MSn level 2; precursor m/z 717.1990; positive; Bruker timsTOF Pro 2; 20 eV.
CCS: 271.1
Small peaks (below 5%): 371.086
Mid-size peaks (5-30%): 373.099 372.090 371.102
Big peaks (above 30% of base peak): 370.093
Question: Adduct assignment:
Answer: [2M+Na]+
Question: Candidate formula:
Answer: C17H18ClN3O3
